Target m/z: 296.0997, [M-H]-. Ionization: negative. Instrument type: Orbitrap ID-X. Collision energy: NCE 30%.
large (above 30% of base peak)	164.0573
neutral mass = 297.1073
formula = C11H15N5O5
precursor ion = C11H14N5O5-
class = Nucleosides, nucleotides, and analogues / Purine nucleosides
groups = alcohol; imidazole; pyrimidine
smiles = CNc1nc(=O)c2ncn(C3OC(CO)C(O)C3O)c2[nH]1
name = N2-methyl-guanosine
reported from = Lactobacillus acidophilus
